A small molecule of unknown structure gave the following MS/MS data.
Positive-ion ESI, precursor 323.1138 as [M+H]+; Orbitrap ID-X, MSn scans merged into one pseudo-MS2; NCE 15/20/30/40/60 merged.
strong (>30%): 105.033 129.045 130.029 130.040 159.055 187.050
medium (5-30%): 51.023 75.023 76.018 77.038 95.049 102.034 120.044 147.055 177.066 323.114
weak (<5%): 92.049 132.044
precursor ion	C17H15N4O3+
fragments	187.050 C10H7N2O2+, 159.055 C9H7N2O+, 130.029 C8H4NO+, 129.045 C8H5N2+, 120.044 C7H6NO+, 105.033 C7H5O+, 102.034 C7H4N+, 75.023 C6H3+
diagnostic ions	105.033 = benzoyl; 77.038 = phenyl
formula	C17H14N4O3
smiles	O=C(Cn1cnc2ccccc2c1=O)NNC(=O)c1ccccc1
